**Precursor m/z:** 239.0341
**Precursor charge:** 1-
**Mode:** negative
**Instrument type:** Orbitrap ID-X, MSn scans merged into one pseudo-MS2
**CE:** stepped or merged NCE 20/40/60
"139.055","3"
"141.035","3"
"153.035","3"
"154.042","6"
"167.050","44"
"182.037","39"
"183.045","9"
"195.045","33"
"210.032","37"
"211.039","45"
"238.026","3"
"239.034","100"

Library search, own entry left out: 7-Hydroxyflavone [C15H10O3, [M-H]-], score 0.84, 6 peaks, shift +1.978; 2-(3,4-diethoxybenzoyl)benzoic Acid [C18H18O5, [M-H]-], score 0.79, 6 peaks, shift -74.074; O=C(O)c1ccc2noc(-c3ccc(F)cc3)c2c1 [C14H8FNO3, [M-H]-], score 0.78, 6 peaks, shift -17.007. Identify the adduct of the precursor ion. [M-H]-. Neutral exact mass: 240.0423. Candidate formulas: C8H9N4O3P (+0.6 ppm), C7H5FN6O3 (+2.8 ppm), C14H8O4 (-3.7 ppm), C6H10ClFN4O3 (-4.9 ppm); 13 CHNOPSFCl formulas within 5 ppm. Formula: C14H8O4. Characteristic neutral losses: CO (carbon monoxide) to 211.039. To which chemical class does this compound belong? Anthraquinones. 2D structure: O=C1c2ccc(O)cc2C(=O)c2ccc(O)cc21. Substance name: 2,6-Dihydroxyanthraquinone.
